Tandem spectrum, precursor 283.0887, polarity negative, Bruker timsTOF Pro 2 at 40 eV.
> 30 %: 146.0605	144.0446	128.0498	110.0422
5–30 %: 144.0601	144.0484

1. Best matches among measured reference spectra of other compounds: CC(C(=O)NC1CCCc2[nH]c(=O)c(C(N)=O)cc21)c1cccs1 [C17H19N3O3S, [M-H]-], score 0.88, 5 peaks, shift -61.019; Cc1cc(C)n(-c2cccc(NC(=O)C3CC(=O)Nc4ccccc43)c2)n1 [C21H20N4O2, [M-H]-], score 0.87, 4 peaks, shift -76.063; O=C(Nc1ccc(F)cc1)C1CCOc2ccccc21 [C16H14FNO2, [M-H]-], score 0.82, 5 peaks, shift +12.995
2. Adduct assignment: [M-H]-
3. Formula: C16H13FN2O2
4. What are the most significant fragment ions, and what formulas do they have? 146.0605 C9H8NO-, 144.0446 C9H6NO-, 128.0498 C9H6N-, 110.0422 C6H5FN-
5. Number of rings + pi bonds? 11
6. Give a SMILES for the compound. O=C1CC(C(=O)Nc2ccccc2F)c2ccccc2N1
7. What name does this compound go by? N-(2-fluorophenyl)-2-oxo-1,2,3,4-tetrahydroquinoline-4-carboxamide
